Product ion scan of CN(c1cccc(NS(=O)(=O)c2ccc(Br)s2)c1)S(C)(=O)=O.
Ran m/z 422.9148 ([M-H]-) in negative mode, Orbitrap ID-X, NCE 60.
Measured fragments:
56.9798 (21)  78.9181 (100)  80.9796 (2)  94.9827 (8)  199.0320 (6)  200.0398 (6)  262.9936 (5)  342.9192 (7)
